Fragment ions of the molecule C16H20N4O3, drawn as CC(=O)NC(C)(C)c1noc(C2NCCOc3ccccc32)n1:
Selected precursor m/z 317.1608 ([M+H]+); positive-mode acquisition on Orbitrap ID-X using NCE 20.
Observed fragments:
148.076 999
170.093 124
128.082 80
